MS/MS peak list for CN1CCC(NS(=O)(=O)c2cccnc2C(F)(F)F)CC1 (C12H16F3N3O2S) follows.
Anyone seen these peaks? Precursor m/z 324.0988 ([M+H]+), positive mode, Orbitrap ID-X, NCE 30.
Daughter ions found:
strong (>30%): 98.0961 [C6H12N+]
medium (5-30%): 147.0914 324.0988 [C12H17F3N3O2S+] 70.0648 [C4H8N+]
weak (<5%): 55.0540 [C4H7+]
